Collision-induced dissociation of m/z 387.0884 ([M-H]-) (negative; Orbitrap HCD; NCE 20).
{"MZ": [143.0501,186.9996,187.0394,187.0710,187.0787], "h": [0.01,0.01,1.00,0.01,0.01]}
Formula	C23H16O6
Class	Naphthalenes / Naphthalenecarboxylic acids and derivatives
Smiles	c1(Cc2c(O)c(C(=O)O)cc3ccccc23)c(O)c(C(=O)O)cc2ccccc12
Name	Pamoic acid
